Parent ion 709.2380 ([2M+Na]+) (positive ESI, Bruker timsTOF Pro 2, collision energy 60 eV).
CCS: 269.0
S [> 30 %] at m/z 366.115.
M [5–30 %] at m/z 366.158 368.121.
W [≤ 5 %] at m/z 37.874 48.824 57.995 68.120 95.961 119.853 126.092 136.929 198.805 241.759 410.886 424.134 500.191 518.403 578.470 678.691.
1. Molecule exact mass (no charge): 343.1242
2. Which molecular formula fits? C19H21NO3S
3. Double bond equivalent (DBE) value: 10
4. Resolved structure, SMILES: O=C(c1cc2c(s1)CCOC2)N1CCC(CO)(c2ccccc2)C1
5. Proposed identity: (3-phenyl-1-{4H,6H,7H-thieno[3,2-c]pyran-2-carbonyl}pyrrolidin-3-yl)methanol
